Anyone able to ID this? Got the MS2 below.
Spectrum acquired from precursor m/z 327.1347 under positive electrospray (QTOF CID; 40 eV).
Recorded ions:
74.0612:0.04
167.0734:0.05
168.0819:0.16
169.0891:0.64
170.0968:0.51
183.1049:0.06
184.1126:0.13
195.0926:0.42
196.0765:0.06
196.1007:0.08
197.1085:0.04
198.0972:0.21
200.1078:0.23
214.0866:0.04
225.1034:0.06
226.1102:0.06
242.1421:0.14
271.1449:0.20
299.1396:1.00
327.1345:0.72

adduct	[M+H]+
fragments	299.1396 C17H19N2O3+, 170.0968 C12H12N+, 169.0891 C12H11N+
neutral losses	CO (carbon monoxide) to 299.1396
formula	C18H18N2O4
groups	carboxylic acid, amide, benzene ring, pyridine, morpholine
name	4-(2-cyclopropylquinoline-4-carbonyl)morpholine-2-carboxylic acid
smiles	O=C(O)C1CN(C(=O)c2cc(C3CC3)nc3ccccc23)CCO1
